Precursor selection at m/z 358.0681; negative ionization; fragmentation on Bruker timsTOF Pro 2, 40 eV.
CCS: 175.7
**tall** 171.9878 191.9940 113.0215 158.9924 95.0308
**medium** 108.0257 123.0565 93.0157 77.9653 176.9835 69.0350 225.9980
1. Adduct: [M-H]-
2. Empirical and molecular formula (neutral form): C14H15F2N3O4S
3. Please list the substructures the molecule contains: sulfonamide, benzene ring, aryl fluoride
4. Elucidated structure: Cc1noc(C2OCCC2CNS(=O)(=O)c2ccc(F)cc2F)n1
